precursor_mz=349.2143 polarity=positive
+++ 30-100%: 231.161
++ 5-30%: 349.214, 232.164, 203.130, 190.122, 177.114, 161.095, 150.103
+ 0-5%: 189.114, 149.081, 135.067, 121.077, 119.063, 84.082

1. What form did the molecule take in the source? [M+H]+
2. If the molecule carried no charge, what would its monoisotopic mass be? 348.2062
3. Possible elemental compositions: C17H33FN2S2 (+0.3 ppm), C20H24N6 (+2.2 ppm), C24H28O2 (-5.5 ppm), C17H28N6S (-7.4 ppm), C11H27F3N6O3 (-7.6 ppm); 31 CHNOPSFCl formulas within 10 ppm
4. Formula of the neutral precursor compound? C20H24N6
5. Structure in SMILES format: c1ccc2c(c1)ncn2CC1CCCN1c1cc(NCC2CC2)ncn1
6. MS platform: Bruker timsTOF Pro 2
7. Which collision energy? stepped 20/40/60 eV
8. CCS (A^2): 266.3
